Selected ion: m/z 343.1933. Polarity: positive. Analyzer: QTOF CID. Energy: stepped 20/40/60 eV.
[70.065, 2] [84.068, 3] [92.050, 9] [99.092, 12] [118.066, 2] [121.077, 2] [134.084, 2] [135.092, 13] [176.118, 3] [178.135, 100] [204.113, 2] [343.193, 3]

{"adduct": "[M+H]+", "candidate_formulas": "C19H23FN4O (+1.3 ppm), C11H30N6O2S2 (-3.3 ppm), C18H28ClFN2O (-4.1 ppm); 42 CHNOPSFCl formulas within 10 ppm", "formula": "C19H23FN4O", "precursor_ion": "C19H24FN4O+", "fragments": "99.092 C5H11N2+, 92.050 C6H6N+", "groups": "tertiary amine; urea; benzene ring; pyridine; piperazine; aryl fluoride", "smiles": "N1(Cc2ccccn2)CCN(C(=O)NCCc2cccc(F)c2)CC1", "name": "N-[2-(3-fluorophenyl)ethyl]-4-[(pyridin-2-yl)methyl]piperazine-1-carboxamide"}
